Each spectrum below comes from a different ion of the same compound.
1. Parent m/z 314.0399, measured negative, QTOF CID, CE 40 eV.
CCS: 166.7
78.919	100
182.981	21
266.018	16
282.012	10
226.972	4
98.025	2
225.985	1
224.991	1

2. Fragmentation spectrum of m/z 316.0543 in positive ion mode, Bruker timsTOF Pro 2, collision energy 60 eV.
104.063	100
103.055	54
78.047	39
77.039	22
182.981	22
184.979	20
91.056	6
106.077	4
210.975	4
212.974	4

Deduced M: 315.0472 from 314.0399 as [M-H]-; 315.0470 from 316.0543 as [M+H]+.
- What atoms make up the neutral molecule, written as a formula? C13H18BrNO3
- Note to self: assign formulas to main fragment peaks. from the [M-H]- precursor, 282.012 C12H13BrNO2-; 266.018 C12H13BrNO-; 182.981 C8H8Br-; 78.919 Br-
- Report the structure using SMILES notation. Cc1cc(C(=O)NC(C)(CO)CO)c(C)cc1Br
